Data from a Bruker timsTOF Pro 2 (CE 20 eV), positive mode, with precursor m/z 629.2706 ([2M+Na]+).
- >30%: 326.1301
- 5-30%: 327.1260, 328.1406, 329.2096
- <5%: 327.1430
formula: C16H21N3OS
